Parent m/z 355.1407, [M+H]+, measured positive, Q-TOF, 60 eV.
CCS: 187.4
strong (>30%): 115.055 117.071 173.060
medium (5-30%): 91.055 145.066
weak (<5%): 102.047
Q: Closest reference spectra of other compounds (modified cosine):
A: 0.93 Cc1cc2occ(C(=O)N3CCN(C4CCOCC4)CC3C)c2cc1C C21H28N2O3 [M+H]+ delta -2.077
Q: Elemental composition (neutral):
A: C18H18N4O4
Q: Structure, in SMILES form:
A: Cc1cc2occ(C(=O)N3Cc4nnc(C)n4CC3C(=O)O)c2cc1C
